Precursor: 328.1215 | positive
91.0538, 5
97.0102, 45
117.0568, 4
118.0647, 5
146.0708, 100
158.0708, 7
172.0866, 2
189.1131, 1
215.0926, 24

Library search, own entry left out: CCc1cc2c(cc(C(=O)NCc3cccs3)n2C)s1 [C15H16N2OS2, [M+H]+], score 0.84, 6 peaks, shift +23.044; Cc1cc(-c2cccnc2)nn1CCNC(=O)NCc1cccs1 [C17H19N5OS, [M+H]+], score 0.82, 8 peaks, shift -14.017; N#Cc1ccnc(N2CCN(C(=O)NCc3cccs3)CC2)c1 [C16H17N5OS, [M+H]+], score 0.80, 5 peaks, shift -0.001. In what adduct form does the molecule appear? [M+H]+. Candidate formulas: C18H18ClN3O (+1.2 ppm), C13H23F2NO2S2 (+1.2 ppm), C17H18N3O2P (+1.7 ppm), C8H16ClF2N9O (+2.4 ppm), C16H17N5OS (-3.5 ppm); 24 CHNOPSFCl formulas within 5 ppm. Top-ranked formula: C16H17N5OS. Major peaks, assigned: 215.0926 C11H11N4O+; 158.0708 C9H8N3+; 146.0708 C8H8N3+; 97.0102 C5H5S+. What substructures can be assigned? urea, pyridine, thiophene, pyrazole. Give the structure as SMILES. O=C(NCCn1cc(-c2ccncc2)cn1)NCc1cccs1. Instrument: Orbitrap ID-X. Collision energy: NCE 60.
